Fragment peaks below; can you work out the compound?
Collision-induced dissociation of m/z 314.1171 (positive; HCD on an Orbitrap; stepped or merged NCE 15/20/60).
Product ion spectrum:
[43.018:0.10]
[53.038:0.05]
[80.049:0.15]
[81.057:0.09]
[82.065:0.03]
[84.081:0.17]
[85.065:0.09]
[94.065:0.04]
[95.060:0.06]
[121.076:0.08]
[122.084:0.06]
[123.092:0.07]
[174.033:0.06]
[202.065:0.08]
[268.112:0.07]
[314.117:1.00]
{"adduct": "[M+H]+", "formula": "C13H19N3O4S", "groups": "carboxylic acid, sulfonamide, pyrrolidine, pyrazole", "smiles": "Cn1nc(C2CC2)cc1S(=O)(=O)N1CCCC1(C)C(=O)O"}
